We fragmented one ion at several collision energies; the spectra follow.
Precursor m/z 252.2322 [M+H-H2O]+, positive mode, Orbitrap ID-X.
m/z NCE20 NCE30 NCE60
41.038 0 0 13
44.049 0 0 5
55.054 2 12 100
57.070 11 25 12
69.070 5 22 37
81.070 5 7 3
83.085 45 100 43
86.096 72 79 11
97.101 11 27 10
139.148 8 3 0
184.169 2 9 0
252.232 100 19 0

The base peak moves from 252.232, C16H30NO+, at the lowest energy to 55.054, C4H7+, at the highest.
Provide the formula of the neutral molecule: C16H31NO2
Structural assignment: CCCCC1CCC(C(=O)NCC(C)(O)CC)CC1
